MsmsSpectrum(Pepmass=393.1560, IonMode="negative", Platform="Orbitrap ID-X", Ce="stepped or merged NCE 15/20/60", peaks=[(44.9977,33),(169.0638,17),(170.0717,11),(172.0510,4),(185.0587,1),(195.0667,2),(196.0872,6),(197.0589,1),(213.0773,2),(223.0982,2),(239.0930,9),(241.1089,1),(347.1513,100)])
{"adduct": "[M+HCOO]-", "neutral_mass": "348.1586", "precursor_ion": "C21H21N4O4-", "fragments": "347.1513 C20H19N4O2-; 170.0717 C10H8N3-; 169.0638 C10H7N3-", "neutral_losses": "CH2O2 (formic acid from the adduct) to 347.1513", "formula": "C20H20N4O2", "rdbe": "13", "groups": "amide; alcohol; aniline nitrogen; benzene ring; pyrimidine", "smiles": "CC(NC(=O)c1ccc(Nc2ncccn2)cc1)C(O)c1ccccc1"}
